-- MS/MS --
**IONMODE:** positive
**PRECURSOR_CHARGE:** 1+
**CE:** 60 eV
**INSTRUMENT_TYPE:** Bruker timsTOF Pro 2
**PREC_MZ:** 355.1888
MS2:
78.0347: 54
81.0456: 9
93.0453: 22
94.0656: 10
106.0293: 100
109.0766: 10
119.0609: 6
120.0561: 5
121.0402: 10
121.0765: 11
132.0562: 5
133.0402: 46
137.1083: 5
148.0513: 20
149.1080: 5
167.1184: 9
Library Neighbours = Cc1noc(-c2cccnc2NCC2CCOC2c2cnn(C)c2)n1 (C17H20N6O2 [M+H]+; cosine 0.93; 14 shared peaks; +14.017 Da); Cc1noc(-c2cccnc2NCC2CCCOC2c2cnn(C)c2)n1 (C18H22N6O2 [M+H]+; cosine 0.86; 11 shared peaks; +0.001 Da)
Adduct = [M+H]+
Neutral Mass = 354.1804
Formula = C18H22N6O2
Fragments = 148.0513 C7H6N3O+; 133.0402 C7H5N2O+; 106.0293 C6H4NO+; 93.0453 C5H5N2+; 78.0347 C5H4N+
Rdbe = 11
Smiles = CCn1cc(C2OCCC2CNc2ncccc2-c2nc(C)no2)cn1
